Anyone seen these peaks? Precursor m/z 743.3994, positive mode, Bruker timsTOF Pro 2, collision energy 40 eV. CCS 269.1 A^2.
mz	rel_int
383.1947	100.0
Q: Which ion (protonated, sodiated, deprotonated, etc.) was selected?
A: [2M+Na]+
Q: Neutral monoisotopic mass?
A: 360.2049
Q: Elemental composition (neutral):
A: C20H28N2O4
